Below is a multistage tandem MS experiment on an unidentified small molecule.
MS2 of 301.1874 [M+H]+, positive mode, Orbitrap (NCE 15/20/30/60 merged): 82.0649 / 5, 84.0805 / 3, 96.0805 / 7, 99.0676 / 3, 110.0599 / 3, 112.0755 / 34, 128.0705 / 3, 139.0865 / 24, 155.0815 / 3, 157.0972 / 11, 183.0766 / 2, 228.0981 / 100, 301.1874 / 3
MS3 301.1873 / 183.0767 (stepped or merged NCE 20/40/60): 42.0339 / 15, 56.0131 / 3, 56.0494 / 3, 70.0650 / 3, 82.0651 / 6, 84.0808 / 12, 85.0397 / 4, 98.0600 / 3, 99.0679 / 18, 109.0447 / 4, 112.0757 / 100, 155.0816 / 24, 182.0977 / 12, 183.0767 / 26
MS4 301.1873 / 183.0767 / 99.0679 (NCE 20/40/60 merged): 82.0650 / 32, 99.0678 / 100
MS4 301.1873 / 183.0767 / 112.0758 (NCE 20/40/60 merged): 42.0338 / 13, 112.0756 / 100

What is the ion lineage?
C13H25N4O4+, minus C5H14N2O gives C8H11N2O3+, minus C3H2NO2 gives C5H9NO+
C13H25N4O4+, minus C5H14N2O gives C8H11N2O3+, minus C2HNO2 gives C6H10NO+
- Molecular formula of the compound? C13H24N4O4
- Structure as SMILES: CCCCNC(=O)NC(=O)CN1CCCC(O)(C(N)=O)C1
